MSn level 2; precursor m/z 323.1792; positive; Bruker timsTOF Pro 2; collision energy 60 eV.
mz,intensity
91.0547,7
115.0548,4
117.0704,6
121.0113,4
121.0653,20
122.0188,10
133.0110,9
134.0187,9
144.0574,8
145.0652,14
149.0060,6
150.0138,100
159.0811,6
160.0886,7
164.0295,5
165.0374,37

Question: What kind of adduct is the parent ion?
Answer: [M+H]+
Question: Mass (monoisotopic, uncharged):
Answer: 322.1715
Question: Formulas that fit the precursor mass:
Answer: C17H23F5 (-0.2 ppm), C15H20F2N6 (+0.5 ppm), C17H26N2O2S (+1.3 ppm), C16H31ClO2S (-4.4 ppm), C14H25ClF2N4 (-5.1 ppm); 29 CHNOPSFCl formulas within 10 ppm
Question: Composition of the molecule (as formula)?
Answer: C17H26N2O2S
Question: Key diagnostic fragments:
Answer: 91.0547 = benzyl/tropylium
Question: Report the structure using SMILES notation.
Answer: CNC(=O)C(C)(C)CNC1CCCSc2ccc(OC)cc21
